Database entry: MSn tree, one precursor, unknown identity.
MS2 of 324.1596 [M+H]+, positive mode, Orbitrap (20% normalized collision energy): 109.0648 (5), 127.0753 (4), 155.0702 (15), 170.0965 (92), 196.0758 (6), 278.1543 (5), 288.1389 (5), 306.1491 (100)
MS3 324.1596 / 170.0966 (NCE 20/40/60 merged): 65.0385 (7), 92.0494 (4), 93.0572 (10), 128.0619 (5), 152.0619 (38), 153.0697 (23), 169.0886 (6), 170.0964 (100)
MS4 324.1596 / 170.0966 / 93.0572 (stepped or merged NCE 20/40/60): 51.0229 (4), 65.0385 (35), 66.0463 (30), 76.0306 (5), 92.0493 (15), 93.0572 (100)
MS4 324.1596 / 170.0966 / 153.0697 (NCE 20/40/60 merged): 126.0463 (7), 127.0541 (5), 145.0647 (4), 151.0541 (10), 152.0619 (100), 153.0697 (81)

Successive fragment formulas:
C20H22NO3+, minus C8H10O3 gives C12H12N+, minus C6H5 gives C6H7N+
C20H22NO3+, minus C8H10O3 gives C12H12N+, minus H3N gives C12H9+
From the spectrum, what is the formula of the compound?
C20H21NO3
Inferred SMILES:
C1CCC(C(=O)Nc2ccccc2-c2ccccc2)C(C(=O)O)C1
